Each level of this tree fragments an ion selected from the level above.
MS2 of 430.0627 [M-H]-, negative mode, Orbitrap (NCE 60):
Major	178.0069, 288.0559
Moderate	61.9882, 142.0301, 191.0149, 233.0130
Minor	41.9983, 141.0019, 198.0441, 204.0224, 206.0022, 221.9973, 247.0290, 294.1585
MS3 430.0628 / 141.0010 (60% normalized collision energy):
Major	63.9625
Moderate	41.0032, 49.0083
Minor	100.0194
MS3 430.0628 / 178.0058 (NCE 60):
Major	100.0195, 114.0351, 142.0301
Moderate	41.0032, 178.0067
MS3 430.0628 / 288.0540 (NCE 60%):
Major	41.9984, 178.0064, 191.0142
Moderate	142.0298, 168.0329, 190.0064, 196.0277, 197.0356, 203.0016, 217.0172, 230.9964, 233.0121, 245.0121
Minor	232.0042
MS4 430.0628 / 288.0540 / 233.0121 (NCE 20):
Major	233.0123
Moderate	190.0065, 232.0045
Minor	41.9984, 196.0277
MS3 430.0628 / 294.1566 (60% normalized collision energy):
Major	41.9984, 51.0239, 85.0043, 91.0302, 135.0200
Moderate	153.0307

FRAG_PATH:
C20H17ClN3O4S-, minus C14H12ClN3O2 gives C6H5O2S-
C20H17ClN3O4S-, minus C6H6O2S gives C14H11ClN3O2-, minus C3H5N gives C11H6ClN2O2-
- State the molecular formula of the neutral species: C20H18ClN3O4S
- Top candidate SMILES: O=C(c1cc(=O)[nH]c2ccc(Cl)cc12)N1CCN(S(=O)(=O)c2ccccc2)CC1
